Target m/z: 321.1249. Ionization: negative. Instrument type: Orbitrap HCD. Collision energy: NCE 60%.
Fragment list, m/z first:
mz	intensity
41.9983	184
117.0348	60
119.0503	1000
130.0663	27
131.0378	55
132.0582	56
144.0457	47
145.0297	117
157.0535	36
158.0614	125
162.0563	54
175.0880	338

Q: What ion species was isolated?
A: [M-H]-
Q: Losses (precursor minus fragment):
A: C9H6O2 (a coumaroyl unit) to 175.0880
Q: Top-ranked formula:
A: C19H18N2O3
Q: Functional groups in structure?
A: amide; phenol; benzene ring; indole
Q: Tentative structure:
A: O=C(C=Cc1ccc(O)cc1)NCCc1c[nH]c2ccc(O)cc12
Q: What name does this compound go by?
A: N-(p-Coumaroyl) Serotonin
